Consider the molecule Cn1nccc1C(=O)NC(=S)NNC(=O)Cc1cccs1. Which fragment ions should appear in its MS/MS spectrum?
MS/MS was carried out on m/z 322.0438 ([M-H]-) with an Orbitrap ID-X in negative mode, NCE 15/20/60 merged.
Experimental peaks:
> 30 %	149.046	196.984 [C7H5N2OS2-]	288.055
5–30 %	57.975 [CNS-]	322.043 [C12H12N5O2S2-]	198.044 [C6H8N5OS-]	165.012	81.045 [C4H5N2-]	263.060
≤ 5 %	164.057	181.018 [C6H5N4OS-]	139.062	122.990 [C6H3OS-]
